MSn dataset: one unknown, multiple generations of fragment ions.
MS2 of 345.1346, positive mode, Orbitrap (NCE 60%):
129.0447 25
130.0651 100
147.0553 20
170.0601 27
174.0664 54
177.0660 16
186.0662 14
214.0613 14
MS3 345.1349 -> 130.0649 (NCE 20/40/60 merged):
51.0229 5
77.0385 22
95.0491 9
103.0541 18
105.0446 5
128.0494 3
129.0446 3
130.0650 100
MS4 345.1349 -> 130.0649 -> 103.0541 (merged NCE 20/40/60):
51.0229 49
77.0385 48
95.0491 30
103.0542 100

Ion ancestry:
C20H17N4O2+ -(C11H9N3O2)-> C9H8N+ -(CHN)-> C8H7+
- What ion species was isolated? [M+H]+
- Give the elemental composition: C20H16N4O2
- What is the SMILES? O=C1NCc2nc3ccccc3c(=O)n2C1Cc1c[nH]c2ccccc12
- What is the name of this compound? Glyantrypine
- Which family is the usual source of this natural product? Trichocomaceae
